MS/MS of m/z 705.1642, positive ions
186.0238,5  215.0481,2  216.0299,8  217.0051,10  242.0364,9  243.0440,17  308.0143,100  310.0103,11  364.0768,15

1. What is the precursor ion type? [2M+Na]+
2. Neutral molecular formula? C14H19N3O3S2
3. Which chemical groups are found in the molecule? amide; sulfone; thiophene; pyrazole
4. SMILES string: n1[nH]c(C(=O)NCCS(=O)(=O)C(C)(C)C)cc1-c1cccs1
5. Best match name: N-[2-(2-methylpropane-2-sulfonyl)ethyl]-3-(thiophen-2-yl)-1H-pyrazole-5-carboxamide
6. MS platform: Bruker timsTOF Pro 2
7. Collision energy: 60 eV
8. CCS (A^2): 250.5
